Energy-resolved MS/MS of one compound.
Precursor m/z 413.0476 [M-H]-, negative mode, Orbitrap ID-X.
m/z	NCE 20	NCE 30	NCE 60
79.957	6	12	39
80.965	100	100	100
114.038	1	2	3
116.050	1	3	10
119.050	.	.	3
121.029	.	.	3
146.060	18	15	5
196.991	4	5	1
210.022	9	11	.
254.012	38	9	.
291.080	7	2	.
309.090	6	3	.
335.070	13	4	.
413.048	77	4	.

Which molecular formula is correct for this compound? C16H18N2O7S2. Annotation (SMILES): CC1(C)SC2C(NC(=O)C(c3ccccc3)S(=O)(=O)O)C(=O)N2C1C(=O)O. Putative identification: Sulbenicillin.
